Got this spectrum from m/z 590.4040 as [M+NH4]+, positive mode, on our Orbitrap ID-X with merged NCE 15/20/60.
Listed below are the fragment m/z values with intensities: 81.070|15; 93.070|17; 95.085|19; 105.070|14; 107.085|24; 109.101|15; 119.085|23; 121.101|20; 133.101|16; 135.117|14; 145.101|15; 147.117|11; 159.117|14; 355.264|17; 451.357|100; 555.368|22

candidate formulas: C30H60Cl2FO2P (+1.7 ppm), C34H52O7 (-2.0 ppm), C25H54F2N6O2S2 (-2.8 ppm), C25H49ClN10O3 (+4.2 ppm); 89 CHNOPSFCl formulas within 5 ppm
formula: C34H52O7
np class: Terpenoids / Triterpenoids / Lanostane, Tirucallane and Euphane triterpenoids
smiles: C=C(CCC(C)C1CCC2(C)C3=C(CC(O)C12C)C1(C)CCC(OC(=O)CC(=O)O)C(C)(C)C1CC3)C(C)C(=O)O
